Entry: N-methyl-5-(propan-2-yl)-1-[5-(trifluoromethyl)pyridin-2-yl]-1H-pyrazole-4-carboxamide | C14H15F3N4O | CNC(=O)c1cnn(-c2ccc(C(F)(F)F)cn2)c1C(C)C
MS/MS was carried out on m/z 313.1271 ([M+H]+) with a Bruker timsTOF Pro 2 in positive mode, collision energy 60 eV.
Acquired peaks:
peakList:
  146.0222: 100.0  # C6H3F3N+
  126.0158: 24.6
  117.0584: 17.9
  238.0600: 7.9  # C11H7F3N3+
  185.0445: 7.0
  173.0324: 5.7
  213.0635: 5.0
  214.0626: 4.6
  160.0373: 4.5
  187.0490: 4.4
  240.0752: 3.6  # C11H9F3N3+
  75.0045: 3.5
  199.0494: 3.4
  186.0525: 2.8
  266.0533: 2.6  # C12H7F3N3O+
  135.0299: 2.6
  164.0325: 2.5
  212.0536: 2.4
  213.0280: 2.3
  211.0482: 2.2
CCS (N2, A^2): 170.1
